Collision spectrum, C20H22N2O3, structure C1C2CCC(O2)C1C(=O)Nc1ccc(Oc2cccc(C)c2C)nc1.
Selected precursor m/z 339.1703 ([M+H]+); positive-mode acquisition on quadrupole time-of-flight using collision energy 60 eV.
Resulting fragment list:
105.070 100 C8H9+
241.098 100 C14H13N2O2+
79.055 74 C6H7+
77.040 66 C6H5+
103.055 44 C8H7+
215.119 22 C13H15N2O+
91.055 22 C7H7+
137.035 18 C6H5N2O2+
119.024 12 C6H3N2O+
198.080 10 C12H10N2O+
208.064 8 C13H8N2O+
132.081 7
